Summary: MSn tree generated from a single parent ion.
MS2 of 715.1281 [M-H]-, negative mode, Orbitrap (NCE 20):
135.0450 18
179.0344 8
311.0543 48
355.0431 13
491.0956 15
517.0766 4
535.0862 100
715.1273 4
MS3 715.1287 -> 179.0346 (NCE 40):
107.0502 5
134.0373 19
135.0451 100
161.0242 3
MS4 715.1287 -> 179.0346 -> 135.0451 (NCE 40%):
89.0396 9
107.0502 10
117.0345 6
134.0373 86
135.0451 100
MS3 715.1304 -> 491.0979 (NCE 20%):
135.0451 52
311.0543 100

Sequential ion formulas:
C36H27O16- -(C27H20O12)-> C9H7O4- -(CO2)-> C8H7O2-
C36H27O16- -(C10H8O6)-> C26H19O10-
Q: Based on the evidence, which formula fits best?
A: C36H28O16
Q: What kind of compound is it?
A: Phenylpropanoids and polyketides / 2-arylbenzofuran flavonoids
Q: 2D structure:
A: O=C(C=Cc1cc(O)c2oc(-c3ccc(O)c(O)c3)c(C(=O)OC(Cc3ccc(O)c(O)c3)C(=O)O)c2c1)OC(Cc1ccc(O)c(O)c1)C(=O)O
Q: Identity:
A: Schizotenuin A
